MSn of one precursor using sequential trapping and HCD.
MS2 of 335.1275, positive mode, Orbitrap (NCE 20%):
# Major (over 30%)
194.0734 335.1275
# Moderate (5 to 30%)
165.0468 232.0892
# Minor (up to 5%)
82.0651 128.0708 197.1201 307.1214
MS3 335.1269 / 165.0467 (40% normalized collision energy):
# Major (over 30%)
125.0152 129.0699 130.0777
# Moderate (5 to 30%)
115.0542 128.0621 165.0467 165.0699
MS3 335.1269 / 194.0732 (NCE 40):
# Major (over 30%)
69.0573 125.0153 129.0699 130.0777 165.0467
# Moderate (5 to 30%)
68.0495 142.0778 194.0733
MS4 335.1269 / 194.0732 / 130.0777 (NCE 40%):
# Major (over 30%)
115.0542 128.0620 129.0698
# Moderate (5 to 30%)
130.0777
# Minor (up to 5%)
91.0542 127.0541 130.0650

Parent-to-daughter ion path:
C16H20ClN4O2+, minus C6H10N4O2 gives C10H10Cl+
C16H20ClN4O2+, minus C5H7N3O2 gives C11H13ClN+, minus CH3ClN gives C10H10+
Anyone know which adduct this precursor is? [M+H]+
Composition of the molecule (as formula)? C16H19ClN4O2
SMILES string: O=C(O)Cn1cc(CCN2CCCC2c2cccc(Cl)c2)nn1
